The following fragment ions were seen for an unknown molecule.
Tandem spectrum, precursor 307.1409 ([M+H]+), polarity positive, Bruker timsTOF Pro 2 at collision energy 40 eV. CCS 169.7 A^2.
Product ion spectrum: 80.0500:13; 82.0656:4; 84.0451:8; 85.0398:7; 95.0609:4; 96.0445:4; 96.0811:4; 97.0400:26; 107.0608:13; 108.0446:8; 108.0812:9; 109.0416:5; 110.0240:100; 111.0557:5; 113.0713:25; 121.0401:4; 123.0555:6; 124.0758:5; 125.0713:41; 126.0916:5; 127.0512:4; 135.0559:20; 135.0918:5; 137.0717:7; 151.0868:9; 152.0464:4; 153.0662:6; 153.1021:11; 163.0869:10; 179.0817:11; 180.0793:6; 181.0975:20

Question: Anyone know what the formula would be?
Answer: C14H18N4O4
Question: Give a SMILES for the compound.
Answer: n1oc(C)cc1C(=O)NC1COCC1Oc1cnn(CC)c1
